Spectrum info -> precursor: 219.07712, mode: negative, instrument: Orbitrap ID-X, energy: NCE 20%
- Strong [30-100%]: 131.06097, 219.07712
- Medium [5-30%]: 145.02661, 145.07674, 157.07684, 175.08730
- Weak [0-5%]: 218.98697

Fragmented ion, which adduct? [M-H]-
Formula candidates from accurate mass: C9H14F2N2S (-0.8 ppm), C11H12N2O3 (-1.8 ppm), C6H13ClN6O (+2.1 ppm), C6H12F4N2O2 (+4.1 ppm)
Formula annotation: C11H12N2O3
MS2 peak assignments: 175.08730 C10H11N2O-; 157.07684 C10H9N2-; 131.06097 C8H7N2-
What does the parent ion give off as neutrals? CO2 (carbon dioxide) to 175.08730
Output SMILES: Cc1nc2cc(C(=O)O)ccc2n1CCO
